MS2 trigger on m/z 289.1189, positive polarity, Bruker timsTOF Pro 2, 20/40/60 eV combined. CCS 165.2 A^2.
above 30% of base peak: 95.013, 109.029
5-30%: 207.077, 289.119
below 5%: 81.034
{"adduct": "[M+H]+", "formula": "C15H16N2O4", "fragments": "207.077 C10H11N2O3+, 109.029 C6H5O2+, 95.013 C5H3O2+", "smiles": "C1CN(C(=O)c2occc2C)CCN1C(=O)c1ccoc1", "name": "1-(furan-3-carbonyl)-4-(3-methylfuran-2-carbonyl)piperazine"}
